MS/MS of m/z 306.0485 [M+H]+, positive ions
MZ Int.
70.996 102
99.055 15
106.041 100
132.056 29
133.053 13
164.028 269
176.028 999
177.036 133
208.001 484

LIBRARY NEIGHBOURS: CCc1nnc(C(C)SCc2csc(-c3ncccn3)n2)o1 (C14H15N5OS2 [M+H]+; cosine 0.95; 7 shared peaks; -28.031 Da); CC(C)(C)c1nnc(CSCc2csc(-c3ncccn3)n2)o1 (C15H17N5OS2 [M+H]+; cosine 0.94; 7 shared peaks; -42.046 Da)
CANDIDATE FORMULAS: C12H11N5OS2 (+2.4 ppm), C9H7ClF3N7 (+2.8 ppm), C9H4FN9O3 (-2.9 ppm), C10H16N3O2PS2 (-3.1 ppm), C6H11ClF3N7S (-8.2 ppm); 65 CHNOPSFCl formulas within 10 ppm
FORMULA: C12H11N5OS2
FRAGMENTS: 208.001 C8H6N3S2+; 176.028 C8H6N3S+; 164.028 C7H6N3S+
SMILES: Cc1nnc(CSCc2csc(-c3ncccn3)n2)o1
INSTRUMENT: Bruker timsTOF Pro 2
COLLISION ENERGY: 40 eV
CCS: 161.3
